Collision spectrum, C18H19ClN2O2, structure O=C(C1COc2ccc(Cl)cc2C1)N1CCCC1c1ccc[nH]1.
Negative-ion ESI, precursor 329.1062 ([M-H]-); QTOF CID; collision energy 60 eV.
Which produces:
(81.0341,29) C5H5O-;(91.0296,31) C5H3N2-;(103.0546,22) C8H7-;(106.0664,126) C7H8N-;(116.0507,64) C8H6N-;(118.0666,73) C8H8N-;(126.9957,29) C6H4ClO-;(131.0516,56) C9H7O-;(156.0449,58) C10H6NO-;(167.0270,999) C9H8ClO-;(192.0221,281) C10H7ClNO-
